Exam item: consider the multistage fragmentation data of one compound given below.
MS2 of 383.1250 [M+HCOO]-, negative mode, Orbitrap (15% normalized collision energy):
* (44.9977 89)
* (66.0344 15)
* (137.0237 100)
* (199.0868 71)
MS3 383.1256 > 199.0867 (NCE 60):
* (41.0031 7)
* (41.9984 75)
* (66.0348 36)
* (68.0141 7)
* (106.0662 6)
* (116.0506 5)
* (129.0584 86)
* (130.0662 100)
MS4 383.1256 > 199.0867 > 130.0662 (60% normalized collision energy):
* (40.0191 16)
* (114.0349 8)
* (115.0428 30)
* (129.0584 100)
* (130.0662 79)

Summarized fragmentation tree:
C20H19N2O6- -(C8H8O5)-> C12H11N2O- -(C3H3NO)-> C9H8N-
{"formula": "C19H18N2O4", "smiles": "Cc1ccccc1NC(=O)NCC#CCOc1ccc2c(c1)OCO2"}
